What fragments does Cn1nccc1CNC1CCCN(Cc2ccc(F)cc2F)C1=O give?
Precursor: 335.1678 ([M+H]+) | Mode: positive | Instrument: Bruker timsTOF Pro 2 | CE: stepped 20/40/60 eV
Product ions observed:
[95.0611, 100%]
[253.1155, 15%]
[127.0360, 6%]
[335.1685, 5%]
Ion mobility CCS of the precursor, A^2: 180.0
